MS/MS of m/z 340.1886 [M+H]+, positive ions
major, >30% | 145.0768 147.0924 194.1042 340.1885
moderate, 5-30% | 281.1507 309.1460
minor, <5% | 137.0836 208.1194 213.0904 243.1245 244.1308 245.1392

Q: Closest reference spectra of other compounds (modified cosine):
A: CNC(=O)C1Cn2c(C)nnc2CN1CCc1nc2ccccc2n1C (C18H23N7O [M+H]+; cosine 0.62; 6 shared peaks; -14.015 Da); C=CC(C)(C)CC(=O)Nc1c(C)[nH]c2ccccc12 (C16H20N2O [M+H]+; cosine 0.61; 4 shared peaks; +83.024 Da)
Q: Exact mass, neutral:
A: 339.1808
Q: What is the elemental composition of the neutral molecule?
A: C17H21N7O
Q: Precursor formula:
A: C17H22N7O+
Q: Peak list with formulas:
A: 194.1042 C8H12N5O+, 147.0924 C9H11N2+, 145.0768 C9H9N2+
Q: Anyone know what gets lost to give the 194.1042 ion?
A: C9H10N2
Q: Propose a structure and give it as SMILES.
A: CNC(=O)C1Cn2c(C)nnc2CN1Cc1nc2ccccc2n1C
Q: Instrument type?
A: Bruker timsTOF Pro 2
Q: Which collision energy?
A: 20 eV
Q: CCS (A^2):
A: 180.4
